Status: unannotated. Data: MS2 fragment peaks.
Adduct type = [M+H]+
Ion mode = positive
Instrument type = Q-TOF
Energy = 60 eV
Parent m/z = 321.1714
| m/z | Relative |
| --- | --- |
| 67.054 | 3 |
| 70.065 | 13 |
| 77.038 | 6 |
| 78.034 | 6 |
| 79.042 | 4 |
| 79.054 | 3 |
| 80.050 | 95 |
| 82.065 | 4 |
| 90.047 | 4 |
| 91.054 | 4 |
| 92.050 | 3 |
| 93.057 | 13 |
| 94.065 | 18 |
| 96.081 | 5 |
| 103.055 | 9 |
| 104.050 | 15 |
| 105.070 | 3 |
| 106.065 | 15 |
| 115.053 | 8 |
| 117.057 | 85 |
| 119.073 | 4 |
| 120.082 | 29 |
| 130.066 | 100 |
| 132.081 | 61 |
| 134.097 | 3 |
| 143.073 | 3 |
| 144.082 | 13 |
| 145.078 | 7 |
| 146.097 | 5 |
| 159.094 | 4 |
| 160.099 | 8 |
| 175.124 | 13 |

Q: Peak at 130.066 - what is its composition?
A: C9H8N+
Q: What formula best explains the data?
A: C19H20N4O
Q: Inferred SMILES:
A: N#Cc1ccc(NC(=O)CN2CCC(c3ccncc3)CC2)cc1
